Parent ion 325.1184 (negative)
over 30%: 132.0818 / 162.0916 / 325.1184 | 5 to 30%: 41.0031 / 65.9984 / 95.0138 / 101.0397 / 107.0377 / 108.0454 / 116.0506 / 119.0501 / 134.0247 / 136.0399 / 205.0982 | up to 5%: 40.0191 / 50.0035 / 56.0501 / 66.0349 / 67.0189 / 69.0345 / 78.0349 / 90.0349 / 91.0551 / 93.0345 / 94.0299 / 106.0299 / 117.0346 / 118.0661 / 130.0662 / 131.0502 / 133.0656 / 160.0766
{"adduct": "[M-H]-", "neutral_mass": "326.1267", "formula": "C18H18N2O4", "fragments": "162.0916 C10H12NO-, 132.0818 C9H10N-, 116.0506 C8H6N-", "smiles": "O=C(Nc1ccc2c(c1)OCO2)N1CCOC(c2ccccc2)C1", "instrument": "Orbitrap ID-X, MSn scans merged into one pseudo-MS2", "collision_energy": "NCE 20/30/40/60 merged"}
